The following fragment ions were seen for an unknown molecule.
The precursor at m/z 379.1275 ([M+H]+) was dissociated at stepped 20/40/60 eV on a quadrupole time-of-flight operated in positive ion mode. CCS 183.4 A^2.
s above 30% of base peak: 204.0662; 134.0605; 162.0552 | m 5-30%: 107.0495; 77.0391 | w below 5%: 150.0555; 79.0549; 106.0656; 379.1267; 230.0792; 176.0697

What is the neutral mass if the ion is [M+H]+? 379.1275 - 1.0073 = 378.1202 Da.
Taking C19H17F3N2O3 from the 137 candidates at 10 ppm (+2.9 ppm error, RDBE 11).
Given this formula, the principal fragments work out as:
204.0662 C11H10NO3+, loss of C8H8F3N
162.0552 C9H8NO2+, loss of C10H10F3NO
150.0555 C8H8NO2+, loss of C11H10F3NO
134.0605 C8H8NO+, loss of C11H10F3NO2
107.0495 C7H7O+, loss of C12H11F3N2O2
106.0656 C7H8N+, loss of C12H10F3NO3
77.0391 C6H5+, loss of C13H13F3N2O3; phenyl
Bond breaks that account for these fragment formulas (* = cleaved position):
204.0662 *C(=O)CCN1C(=O)COc2ccccc21
162.0552 *CN1C(=O)COc2ccccc21
150.0555 *N1C(=O)COc2ccccc21
107.0495 *COc1ccccc1*
The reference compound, O=C(CCN1C(=O)COc2ccccc21)N(CC(F)F)c1ccc(F)cc1, has the formula C19H17F3N2O3.
